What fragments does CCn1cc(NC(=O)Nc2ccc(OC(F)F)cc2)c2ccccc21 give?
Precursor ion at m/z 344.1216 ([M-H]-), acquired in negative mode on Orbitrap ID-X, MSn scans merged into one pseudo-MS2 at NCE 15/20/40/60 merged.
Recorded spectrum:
Small peaks: 50.004, 110.041 [C6H5FN-], 138.036 [C7H5FNO-], 344.121 [C18H16F2N3O2-]. Mid-size peaks: 90.035 [C6H4N-], 118.030 [C7H4NO-]. Big peaks: 107.038 [C6H5NO-], 158.042 [C7H6F2NO-].
